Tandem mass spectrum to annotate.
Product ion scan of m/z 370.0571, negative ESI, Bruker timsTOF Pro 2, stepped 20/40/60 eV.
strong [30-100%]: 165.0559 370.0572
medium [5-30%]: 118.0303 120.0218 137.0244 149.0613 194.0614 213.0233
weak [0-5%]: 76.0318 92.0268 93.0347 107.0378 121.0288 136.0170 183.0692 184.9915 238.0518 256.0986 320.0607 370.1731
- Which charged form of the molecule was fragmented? [M-H]-
- Suggest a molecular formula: C16H15F2NO5S
- Can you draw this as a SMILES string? FC(F)Oc1ccccc1NS(=O)(=O)c1ccc(C(=O)OCC)cc1
